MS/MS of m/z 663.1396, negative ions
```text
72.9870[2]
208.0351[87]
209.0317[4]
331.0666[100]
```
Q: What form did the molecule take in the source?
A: [2M-H]-
Q: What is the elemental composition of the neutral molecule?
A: C15H13FN4O2S
Q: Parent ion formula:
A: C30H25F2N8O4S2-
Q: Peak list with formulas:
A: 208.0351 C9H7FN3S-
Q: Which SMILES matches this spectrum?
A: O=C(NCc1ccco1)Nc1nnc(Cc2ccc(F)cc2)s1
Q: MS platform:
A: Bruker timsTOF Pro 2
Q: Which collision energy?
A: 20/40/60 eV combined
Q: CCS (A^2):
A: 264.1
